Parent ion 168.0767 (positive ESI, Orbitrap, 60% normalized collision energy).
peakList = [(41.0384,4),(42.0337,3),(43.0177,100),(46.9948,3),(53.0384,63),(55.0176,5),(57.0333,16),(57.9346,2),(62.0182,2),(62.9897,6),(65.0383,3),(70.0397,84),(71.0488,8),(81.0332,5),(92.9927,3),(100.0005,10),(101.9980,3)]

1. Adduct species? [M+H]+
2. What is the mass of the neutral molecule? 167.0695
3. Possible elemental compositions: C7H9N3O2 (-0.3 ppm)
4. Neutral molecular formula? C7H9N3O2
5. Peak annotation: 81.0332 C5H5O+; 71.0488 C4H7O+; 70.0397 C2H4N3+; 57.0333 C3H5O+; 55.0176 C3H3O+; 53.0384 C4H5+; 43.0177 C2H3O+; 41.0384 C3H5+
6. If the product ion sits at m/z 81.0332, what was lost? C2H5N3O
7. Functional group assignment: carboxylic acid
8. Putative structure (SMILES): O=C(O)C1CC(n2ccnn2)C1
